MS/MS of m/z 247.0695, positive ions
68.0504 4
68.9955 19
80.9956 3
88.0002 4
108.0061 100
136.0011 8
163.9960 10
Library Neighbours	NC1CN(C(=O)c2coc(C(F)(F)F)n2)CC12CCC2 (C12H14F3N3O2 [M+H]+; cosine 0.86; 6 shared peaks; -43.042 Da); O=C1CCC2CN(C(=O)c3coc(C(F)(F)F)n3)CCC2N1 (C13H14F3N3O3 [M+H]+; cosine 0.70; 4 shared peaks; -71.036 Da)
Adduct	[M+H-NH3]+
Formula	C10H12F3N3O2
Name	N-(3-aminocyclobutyl)-N-methyl-2-(trifluoromethyl)-1,3-oxazole-4-carboxamide
Smiles	CN(C(=O)c1coc(C(F)(F)F)n1)C1CC(N)C1
Instrument	Bruker timsTOF Pro 2
Collision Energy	60 eV
Ccs	146.8
